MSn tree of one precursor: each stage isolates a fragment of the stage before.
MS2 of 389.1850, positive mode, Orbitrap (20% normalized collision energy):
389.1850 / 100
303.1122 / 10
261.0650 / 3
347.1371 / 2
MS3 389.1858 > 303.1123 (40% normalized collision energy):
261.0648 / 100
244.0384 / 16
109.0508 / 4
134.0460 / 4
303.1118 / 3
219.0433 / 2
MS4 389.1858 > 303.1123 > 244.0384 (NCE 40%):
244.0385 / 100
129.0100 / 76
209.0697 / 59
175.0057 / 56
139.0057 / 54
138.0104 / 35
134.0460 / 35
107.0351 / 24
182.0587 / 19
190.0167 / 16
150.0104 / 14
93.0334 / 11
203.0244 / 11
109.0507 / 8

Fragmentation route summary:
C19H26ClN6O+ -(C5H10O)-> C14H16ClN6+ -(C3H9N)-> C11H7ClN5+
1. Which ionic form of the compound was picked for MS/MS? [M+H]+
2. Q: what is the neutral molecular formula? C19H25ClN6O
3. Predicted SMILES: C(C)(C)n1cnc2c(Nc3cccc(Cl)c3)nc(NC(CO)C(C)C)nc21
4. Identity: purvalanol A
